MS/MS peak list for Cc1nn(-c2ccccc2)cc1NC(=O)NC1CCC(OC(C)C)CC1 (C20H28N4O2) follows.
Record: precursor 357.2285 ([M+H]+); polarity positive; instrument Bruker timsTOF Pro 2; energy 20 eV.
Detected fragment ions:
> 30 %: [297.1722 [C17H21N4O+] / 357.2299 [C20H29N4O2+]]
5–30 %: [98.0967 [C6H12N+] / 174.1032 [C10H12N3+] / 200.0826 [C11H10N3O+] / 217.1093 [C11H13N4O+]]
≤ 5 %: [81.0702 [C6H9+] / 158.1546 [C9H20NO+] / 315.1829 [C17H23N4O2+]]
CCS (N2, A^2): 204.9
